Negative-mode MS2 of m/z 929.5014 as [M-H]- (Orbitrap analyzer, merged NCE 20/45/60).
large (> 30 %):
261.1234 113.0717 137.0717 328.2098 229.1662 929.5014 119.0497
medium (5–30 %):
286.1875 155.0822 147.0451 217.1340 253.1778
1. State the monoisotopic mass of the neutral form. 930.5076
2. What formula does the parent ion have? C46H65N12O9-
3. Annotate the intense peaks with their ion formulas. 261.1234 C14H17N2O3-, 147.0451 C9H7O2-, 119.0497 C8H7O-
4. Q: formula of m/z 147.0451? C9H7O2-
5. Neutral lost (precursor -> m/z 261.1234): C32H48N10O6
6. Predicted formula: C46H66N12O9
7. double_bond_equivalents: 20
8. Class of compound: Amino acids, peptides, and analogues
9. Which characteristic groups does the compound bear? carboxylic acid, amide, phenol, primary amine, guanidine, benzene ring, pyrrolidine
10. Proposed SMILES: CCC(C)C(NC(=O)C(Cc1ccc(O)cc1)NC(=O)C(NC(=O)C(N)CCCN=C(N)N)C(C)C)C(=O)NC(Cc1cnc[nH]1)C(=O)N1CCCC1C(=O)NC(Cc1ccccc1)C(=O)O
11. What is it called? Angiotensin iii
